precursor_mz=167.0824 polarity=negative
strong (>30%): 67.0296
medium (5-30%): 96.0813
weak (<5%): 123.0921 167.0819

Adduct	[M-H]-
Candidate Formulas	C8H12N2O2 (-1.2 ppm)
Formula	C8H12N2O2
Precursor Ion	C8H11N2O2-
Smiles	CCC(C)n1nccc1C(=O)O
Instrument	Orbitrap ID-X
Collision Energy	20% (normalized)
